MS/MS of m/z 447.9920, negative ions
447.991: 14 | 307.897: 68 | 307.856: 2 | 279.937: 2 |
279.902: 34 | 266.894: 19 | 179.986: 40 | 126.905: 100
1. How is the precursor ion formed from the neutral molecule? [M-H]-
2. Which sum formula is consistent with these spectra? C15H17ClIN3O3
3. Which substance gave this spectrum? K-Ras(G12C) inhibitor 12
4. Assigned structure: C(Nc1cc(I)c(Cl)cc1O)C(=O)N1CCN(C(=O)C=C)CC1
5. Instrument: Orbitrap ID-X
6. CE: NCE 30%
